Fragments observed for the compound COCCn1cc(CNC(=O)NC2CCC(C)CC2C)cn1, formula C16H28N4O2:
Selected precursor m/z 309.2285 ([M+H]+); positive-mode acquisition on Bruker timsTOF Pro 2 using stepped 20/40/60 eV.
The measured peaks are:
tall (over 30%) | 127.0878 139.0876
medium (5 to 30%) | 81.0456 95.0611 309.2292
short (up to 5%) | 107.0613 150.0672 182.0934
